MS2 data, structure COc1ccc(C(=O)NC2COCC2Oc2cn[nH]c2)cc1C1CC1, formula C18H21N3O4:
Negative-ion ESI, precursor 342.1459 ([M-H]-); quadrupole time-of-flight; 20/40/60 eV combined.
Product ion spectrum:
DOMINANT (over 30%): 232.098 [C13H14NO3-], 342.146 [C18H20N3O4-]
INTERMEDIATE (5 to 30%): 82.018 [C3H2N2O-], 121.040 [C6H5N2O-], 132.058 [C7H6N3-], 151.051 [C7H7N2O2-], 160.053 [C8H6N3O-], 190.087 [C11H12NO2-], 312.135 [C17H18N3O3-]
MINOR (up to 5%): 109.041 [C5H5N2O-], 188.072 [C11H10NO2-], 189.080 [C11H11NO2-], 191.071 [C11H11O3-], 217.076, 258.113 [C15H16NO3-], 285.124 [C16H17N2O3-], 287.140, 315.135 [C17H19N2O4-]
Ion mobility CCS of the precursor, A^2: 185.8
